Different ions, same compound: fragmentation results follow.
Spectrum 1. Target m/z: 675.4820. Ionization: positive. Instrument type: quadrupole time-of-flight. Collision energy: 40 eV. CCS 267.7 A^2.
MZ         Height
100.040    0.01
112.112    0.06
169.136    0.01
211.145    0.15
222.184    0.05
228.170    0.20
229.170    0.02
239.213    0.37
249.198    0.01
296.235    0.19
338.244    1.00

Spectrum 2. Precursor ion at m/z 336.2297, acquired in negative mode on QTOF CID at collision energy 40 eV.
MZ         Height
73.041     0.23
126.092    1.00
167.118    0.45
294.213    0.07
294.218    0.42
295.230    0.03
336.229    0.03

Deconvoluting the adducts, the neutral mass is 337.2374 from 675.4820 as [2M+H]+; 337.2370 from 336.2297 as [M-H]-.
What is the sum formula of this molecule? C18H31N3O3
Fragmentation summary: from the [2M+H]+ precursor, 338.244 C18H32N3O3+, 296.235 C16H30N3O2+, 239.213 C14H27N2O+, 228.170 C11H22N3O2+, 211.145 C11H19N2O2+
Propose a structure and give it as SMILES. C(C(=O)NC1CCC(CNC(=O)CNC(C)=O)CC1)C1CCCC1
